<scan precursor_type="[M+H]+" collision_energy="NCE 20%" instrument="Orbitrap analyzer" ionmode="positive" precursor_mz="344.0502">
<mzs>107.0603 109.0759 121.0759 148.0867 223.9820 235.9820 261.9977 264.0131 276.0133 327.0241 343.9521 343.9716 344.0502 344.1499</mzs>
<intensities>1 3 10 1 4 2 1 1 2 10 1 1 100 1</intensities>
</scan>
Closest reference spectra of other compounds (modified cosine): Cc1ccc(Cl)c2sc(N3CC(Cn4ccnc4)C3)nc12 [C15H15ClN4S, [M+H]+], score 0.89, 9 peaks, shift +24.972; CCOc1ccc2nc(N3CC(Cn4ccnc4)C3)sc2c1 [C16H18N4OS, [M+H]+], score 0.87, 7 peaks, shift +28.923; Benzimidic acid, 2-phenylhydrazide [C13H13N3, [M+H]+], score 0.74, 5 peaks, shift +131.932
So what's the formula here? C15H14BrN5
Name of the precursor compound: 6-bromo-4-{3-[(1H-imidazol-1-yl)methyl]azetidin-1-yl}quinazoline
Top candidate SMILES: Brc1ccc2ncnc(N3CC(Cn4ccnc4)C3)c2c1
